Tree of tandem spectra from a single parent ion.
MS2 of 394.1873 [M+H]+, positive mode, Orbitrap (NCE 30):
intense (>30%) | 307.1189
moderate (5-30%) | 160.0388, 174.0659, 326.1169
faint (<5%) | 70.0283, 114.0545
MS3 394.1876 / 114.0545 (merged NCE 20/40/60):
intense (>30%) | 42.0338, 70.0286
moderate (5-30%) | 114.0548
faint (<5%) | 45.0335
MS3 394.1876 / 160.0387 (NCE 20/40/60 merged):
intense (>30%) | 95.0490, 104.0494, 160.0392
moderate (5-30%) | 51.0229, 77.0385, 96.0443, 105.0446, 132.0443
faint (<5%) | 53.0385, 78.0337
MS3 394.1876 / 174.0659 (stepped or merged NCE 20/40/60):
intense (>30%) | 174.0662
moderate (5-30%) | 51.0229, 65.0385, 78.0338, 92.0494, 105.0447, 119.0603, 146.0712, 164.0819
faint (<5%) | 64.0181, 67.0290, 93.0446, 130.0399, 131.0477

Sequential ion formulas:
C21H24N5O3+, minus C16H16N4O gives C5H8NO2+
C21H24N5O3+, minus C12H18N4O gives C9H6NO2+
C21H24N5O3+, minus C12H16N2O2 gives C9H8N3O+
Formula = C21H23N5O3
Smiles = Cc1c(NC(=O)c2cnc3c(c2)c(C)nn3C)cccc1C(=O)N1CCOCC1
